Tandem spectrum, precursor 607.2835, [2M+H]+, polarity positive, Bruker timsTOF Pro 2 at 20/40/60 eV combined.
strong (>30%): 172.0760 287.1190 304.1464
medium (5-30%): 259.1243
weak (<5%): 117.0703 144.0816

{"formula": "C16H18FN3O2", "fragments": "287.1190 C16H16FN2O2+; 259.1243 C15H16FN2O+; 172.0760 C11H10NO+", "smiles": "C(N)(=O)C1CC(F)CN1C(=O)c1cc2c(C)cc(C)cc2[nH]1"}
